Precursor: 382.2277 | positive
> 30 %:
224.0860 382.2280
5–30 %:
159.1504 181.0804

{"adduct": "[M+H]+", "formula": "C18H31N5O2S", "groups": "alcohol, tertiary amine, urea, piperazine, pyrrolidine, thiazole", "name": "4-(2-hydroxypropyl)-3-methyl-N-{2-[2-(pyrrolidin-1-yl)-1,3-thiazol-4-yl]ethyl}piperazine-1-carboxamide", "smiles": "CC(O)CN1CCN(C(=O)NCCc2csc(N3CCCC3)n2)CC1C", "instrument": "Bruker timsTOF Pro 2", "collision_energy": "20 eV", "ccs": "198.3"}
